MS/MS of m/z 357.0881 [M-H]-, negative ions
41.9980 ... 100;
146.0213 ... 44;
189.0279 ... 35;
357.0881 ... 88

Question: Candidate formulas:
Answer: C14H14N8O2S (-1.9 ppm), C16H15ClN6O2 (+2.4 ppm), C16H17F3N2O2S (-2.5 ppm); 65 CHNOPSFCl formulas within 5 ppm
Question: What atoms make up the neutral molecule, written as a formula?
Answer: C16H17F3N2O2S
Question: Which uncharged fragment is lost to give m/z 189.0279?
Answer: C9H12OS
Question: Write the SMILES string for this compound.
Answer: C(CC(CCO)c1cccs1)NC(=O)c1ccc(C(F)(F)F)nc1
Question: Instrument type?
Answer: Orbitrap ID-X
Question: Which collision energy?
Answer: NCE 30%
